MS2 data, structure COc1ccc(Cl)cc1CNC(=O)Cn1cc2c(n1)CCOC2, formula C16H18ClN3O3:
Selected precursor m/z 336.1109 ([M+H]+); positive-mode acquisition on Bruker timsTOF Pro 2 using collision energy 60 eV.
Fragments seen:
mz = [125.016, 89.039, 99.000, 91.054, 155.026, 107.061, 127.032]
intensity = [100, 24, 15, 5, 3, 3, 2]
ion = ["C7H6Cl+", "C7H5+", "C5H4Cl+", "C7H7+", "C8H8ClO+", "C6H7N2+", "C7H8Cl+"]
